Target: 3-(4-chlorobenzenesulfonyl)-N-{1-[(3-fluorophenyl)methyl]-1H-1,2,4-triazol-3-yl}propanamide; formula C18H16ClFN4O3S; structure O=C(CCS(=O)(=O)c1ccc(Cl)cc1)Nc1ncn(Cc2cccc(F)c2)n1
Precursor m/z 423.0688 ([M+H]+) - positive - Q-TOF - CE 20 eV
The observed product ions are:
+++ over 30%: m/z 193.089, 247.100, 423.070
++ 5 to 30%: m/z 158.967, 230.988
+ up to 5%: m/z 109.045
